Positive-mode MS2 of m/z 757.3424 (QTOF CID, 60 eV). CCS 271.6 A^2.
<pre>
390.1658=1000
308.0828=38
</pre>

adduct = [2M+Na]+
neutral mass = 367.1757
formula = C18H21N7O2
fragments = 390.1658 C18H21N7NaO2+
smiles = c1cccnc1-c1noc(CCC(=O)Nc2ncn(C3CCCCC3)n2)n1
name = N-(1-cyclohexyl-1H-1,2,4-triazol-3-yl)-3-[3-(pyridin-2-yl)-1,2,4-oxadiazol-5-yl]propanamide
